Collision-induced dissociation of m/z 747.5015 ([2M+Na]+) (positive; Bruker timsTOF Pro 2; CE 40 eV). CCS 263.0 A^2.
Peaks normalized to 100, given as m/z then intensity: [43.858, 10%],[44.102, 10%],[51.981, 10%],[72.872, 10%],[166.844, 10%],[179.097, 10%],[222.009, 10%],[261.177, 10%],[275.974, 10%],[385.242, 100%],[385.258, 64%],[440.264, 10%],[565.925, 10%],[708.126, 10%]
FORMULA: C21H34N2O3
GROUPS: amide, methoxy, pyrrolidine
SMILES: C1C2CC3CC(C2)CC1(C(=O)N1CCCC1C(=O)NC(CC)COC)C3
